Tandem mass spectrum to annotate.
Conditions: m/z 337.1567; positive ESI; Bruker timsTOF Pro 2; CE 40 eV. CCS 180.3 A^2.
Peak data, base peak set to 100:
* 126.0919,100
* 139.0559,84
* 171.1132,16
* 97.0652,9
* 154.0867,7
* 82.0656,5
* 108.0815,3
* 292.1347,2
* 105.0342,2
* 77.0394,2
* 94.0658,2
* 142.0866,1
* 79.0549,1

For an [M+H]+ ion, the uncharged species has mass 337.1567 - 1.0073 = 336.1494 Da.
Elemental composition C17H21FN2O4 (+2.6 ppm, RDBE 8), picked from 53 formulas within 10 ppm.
Given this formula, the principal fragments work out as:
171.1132 C8H15N2O2+, loss of C9H7FO2
154.0867 C8H12NO2+, loss of C9H10FNO2
139.0559 C8H8FO+, loss of C9H14N2O3
126.0919 C7H12NO+, loss of C10H10FNO3
97.0652 C6H9O+, loss of C11H13FN2O3
82.0656 C5H8N+, loss of C12H14FNO4
Explained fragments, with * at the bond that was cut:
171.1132 *N1CC2COCCC2(C(N)=O)C1
139.0559 *Cc1ccc(OC)c(F)c1
126.0919 *N1CC2COCCC2(*)C1
The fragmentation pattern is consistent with COc1ccc(CC(=O)N2CC3COCCC3(C(N)=O)C2)cc1F, formula C17H21FN2O4.
